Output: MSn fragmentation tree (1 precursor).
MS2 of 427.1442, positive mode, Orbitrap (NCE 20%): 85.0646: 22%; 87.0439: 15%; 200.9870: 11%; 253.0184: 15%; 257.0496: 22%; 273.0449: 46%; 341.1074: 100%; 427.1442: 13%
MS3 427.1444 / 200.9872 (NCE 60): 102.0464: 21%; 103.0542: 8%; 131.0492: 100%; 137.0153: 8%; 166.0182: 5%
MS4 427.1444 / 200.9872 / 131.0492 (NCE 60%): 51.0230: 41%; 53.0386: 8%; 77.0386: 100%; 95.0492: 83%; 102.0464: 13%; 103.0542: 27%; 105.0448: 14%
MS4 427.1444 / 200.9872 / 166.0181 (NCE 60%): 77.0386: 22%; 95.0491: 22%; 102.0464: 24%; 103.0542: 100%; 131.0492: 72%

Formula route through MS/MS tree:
C22H29Cl2O4+, minus C13H22O3 gives C9H7Cl2O+, minus Cl gives C9H7ClO+
Which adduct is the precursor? [M+H]+
Empirical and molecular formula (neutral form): C22H28Cl2O4
Proposed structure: CCCCC1(C2CCCC2)Cc2cc(OCCCC(=O)O)c(Cl)c(Cl)c2C1=O
Compound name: DCPIB
